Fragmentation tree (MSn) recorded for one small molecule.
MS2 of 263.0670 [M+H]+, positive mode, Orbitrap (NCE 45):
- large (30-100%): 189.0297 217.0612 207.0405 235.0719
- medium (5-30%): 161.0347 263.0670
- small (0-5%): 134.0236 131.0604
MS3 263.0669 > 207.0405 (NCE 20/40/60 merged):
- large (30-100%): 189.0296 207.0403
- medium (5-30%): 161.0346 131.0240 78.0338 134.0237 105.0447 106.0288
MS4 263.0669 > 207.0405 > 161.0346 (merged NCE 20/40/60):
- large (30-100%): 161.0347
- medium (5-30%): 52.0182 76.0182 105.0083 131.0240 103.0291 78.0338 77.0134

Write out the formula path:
C12H11N2O5+ -(C3H4O)-> C9H7N2O4+ -(CH2O2)-> C8H5N2O2+
Formula	C12H10N2O5
Class	Diazanaphthalenes / Benzodiazines
Smiles	n1c(C(=O)O)c(=O)c2cc3c(cc2n1CC)OCO3
Name	cinoxacin
